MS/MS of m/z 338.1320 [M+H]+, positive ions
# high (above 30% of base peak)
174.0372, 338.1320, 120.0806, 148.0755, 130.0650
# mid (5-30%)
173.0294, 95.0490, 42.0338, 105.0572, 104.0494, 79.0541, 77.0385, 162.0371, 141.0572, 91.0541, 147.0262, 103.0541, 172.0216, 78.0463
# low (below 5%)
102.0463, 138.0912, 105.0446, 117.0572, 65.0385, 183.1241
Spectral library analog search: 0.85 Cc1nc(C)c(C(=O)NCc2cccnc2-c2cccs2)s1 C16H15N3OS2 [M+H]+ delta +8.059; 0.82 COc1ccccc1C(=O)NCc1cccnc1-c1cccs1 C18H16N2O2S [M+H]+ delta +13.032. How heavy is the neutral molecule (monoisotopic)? 337.1249. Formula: C19H19N3OS. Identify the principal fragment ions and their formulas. 174.0372 C10H8NS+, 148.0755 C9H10NO+, 120.0806 C8H10N+. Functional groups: amide, aniline nitrogen, benzene ring, pyridine, thiophene. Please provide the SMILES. CN(C)c1cccc(C(=O)NCc2cccnc2-c2cccs2)c1. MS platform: Orbitrap ID-X, MSn scans merged into one pseudo-MS2. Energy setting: merged NCE 20/30/40/45/60.
